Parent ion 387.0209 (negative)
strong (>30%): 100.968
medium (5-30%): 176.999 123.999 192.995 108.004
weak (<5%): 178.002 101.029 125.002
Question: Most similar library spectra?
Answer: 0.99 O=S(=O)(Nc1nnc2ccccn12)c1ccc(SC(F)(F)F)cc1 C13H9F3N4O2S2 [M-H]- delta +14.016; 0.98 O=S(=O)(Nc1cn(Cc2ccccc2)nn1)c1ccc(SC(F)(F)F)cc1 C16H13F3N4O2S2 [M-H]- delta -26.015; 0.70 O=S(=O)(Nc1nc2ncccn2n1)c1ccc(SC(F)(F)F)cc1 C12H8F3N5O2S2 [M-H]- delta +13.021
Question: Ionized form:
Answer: [M-H]-
Question: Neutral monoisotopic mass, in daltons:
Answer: 388.0276
Question: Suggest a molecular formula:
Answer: C14H11F3N4O2S2
Question: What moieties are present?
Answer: sulfonamide, thioether, benzene ring, pyridine, trifluoromethyl
Question: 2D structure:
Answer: Cc1ccn2c(NS(=O)(=O)c3ccc(SC(F)(F)F)cc3)nnc2c1
Question: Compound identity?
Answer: N-{7-methyl-[1,2,4]triazolo[4,3-a]pyridin-3-yl}-4-[(trifluoromethyl)sulfanyl]benzene-1-sulfonamide
Question: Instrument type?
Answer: Bruker timsTOF Pro 2
Question: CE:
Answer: 60 eV
Question: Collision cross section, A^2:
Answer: 185.2
